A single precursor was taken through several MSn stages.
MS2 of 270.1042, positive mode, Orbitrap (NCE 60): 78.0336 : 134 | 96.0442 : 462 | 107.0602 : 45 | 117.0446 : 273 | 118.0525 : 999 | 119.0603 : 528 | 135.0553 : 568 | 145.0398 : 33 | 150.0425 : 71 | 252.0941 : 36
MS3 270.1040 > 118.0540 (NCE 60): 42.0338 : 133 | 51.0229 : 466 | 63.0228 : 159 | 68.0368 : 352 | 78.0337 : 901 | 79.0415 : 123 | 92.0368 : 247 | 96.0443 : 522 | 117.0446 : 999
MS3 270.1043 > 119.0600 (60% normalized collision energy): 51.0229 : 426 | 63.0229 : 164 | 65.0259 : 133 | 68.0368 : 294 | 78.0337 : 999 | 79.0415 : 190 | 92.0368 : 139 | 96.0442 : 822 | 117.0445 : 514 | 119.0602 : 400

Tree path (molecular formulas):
C15H13FN3O+ -(C8H6FNO)-> C7H7N2+
1. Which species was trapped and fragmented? [M+H]+
2. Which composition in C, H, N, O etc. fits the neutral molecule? C15H12FN3O
3. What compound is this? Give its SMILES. Cc1cc(F)ccc1NC(=O)c1ccc2nccn2c1
